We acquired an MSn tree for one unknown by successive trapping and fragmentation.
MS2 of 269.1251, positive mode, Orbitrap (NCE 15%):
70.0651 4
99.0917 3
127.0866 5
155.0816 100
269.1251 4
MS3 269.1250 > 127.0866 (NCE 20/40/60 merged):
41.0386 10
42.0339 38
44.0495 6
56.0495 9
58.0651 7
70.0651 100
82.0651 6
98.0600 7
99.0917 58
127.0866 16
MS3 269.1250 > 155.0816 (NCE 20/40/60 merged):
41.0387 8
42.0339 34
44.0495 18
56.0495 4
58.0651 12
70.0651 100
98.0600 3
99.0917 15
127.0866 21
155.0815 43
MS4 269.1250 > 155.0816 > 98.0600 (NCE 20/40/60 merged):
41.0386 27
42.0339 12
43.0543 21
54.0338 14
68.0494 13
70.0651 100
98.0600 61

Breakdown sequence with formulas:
C11H17N4O4+ -(C5H6N2O3)-> C6H11N2O+
C11H17N4O4+ -(C4H6N2O2)-> C7H11N2O2+ -(C2H3NO)-> C5H8NO+
adduct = [M+H]+
formula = C11H16N4O4
class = Organic acids and derivatives > Carboxylic acids and derivatives > Amino acids, peptides, and analogues
smiles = CC(CN1CC(=O)NC(=O)C1)N1CC(=O)NC(=O)C1
name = Dexrazoxane
